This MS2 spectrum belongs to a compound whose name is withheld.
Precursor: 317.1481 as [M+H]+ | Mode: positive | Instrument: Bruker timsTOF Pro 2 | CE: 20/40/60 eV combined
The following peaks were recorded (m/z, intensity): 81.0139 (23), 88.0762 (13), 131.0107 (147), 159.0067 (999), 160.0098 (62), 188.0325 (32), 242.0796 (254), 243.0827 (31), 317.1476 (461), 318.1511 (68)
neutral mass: 316.1399
precursor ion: C15H20F3N2O2+
fragments: 242.0796 C12H11F3NO+, 188.0325 C8H5F3NO+, 159.0067 C7H2F3O+, 131.0107 C6H2F3+
formula: C15H19F3N2O2
rdbe: 6
groups: amide; primary amine; benzene ring; piperidine; aryl fluoride
smiles: c1(C(=O)N2CCC(OCCCN)CC2)ccc(F)c(F)c1F
name: 3-{[1-(2,3,4-trifluorobenzoyl)piperidin-4-yl]oxy}propan-1-amine
